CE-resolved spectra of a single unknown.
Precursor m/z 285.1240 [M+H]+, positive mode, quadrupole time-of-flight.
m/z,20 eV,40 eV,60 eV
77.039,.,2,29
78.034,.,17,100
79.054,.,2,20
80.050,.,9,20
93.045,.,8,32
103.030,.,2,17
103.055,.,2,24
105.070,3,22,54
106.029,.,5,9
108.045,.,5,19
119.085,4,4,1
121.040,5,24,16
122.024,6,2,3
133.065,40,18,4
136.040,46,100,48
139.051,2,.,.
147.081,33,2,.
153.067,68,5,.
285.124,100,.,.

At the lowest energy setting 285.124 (C16H17N2O3+) is the base peak; at the highest, 78.034 (C5H4N+) is.
Q: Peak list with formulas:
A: 153.067 C7H9N2O2+; 136.040 C7H6NO2+; 133.065 C9H9O+; 121.040 C6H5N2O+; 108.045 C6H6NO+; 105.070 C8H9+; 103.055 C8H7+; 103.030 C6H3N2+
Q: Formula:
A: C16H16N2O3
Q: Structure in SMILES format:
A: COc1ncccc1C(=O)NC1CCOc2ccccc21
Q: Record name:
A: N-(3,4-dihydro-2H-1-benzopyran-4-yl)-2-methoxypyridine-3-carboxamide
